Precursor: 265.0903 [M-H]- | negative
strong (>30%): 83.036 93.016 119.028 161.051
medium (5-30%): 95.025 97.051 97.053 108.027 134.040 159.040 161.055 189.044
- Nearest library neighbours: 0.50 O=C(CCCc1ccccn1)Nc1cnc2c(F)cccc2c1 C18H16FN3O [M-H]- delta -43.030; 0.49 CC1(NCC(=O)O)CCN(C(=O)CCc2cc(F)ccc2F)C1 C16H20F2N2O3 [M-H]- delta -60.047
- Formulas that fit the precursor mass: C14H18O3S (-0.3 ppm), C12H12F2N4O (-1.3 ppm), C11H16F2O5 (+3.7 ppm); 22 CHNOPSFCl formulas within 10 ppm
- Anyone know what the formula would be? C12H12F2N4O
- Annotate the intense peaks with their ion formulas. 134.040 C8H5FN-, 97.051 C3H5N4-, 83.036 C2H3N4-
- Inferred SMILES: C(=O)(CCc1cc(F)ccc1F)Nc1nncn1C
- Instrument: Bruker timsTOF Pro 2
- CE: 60 eV
- CCS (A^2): 160.0
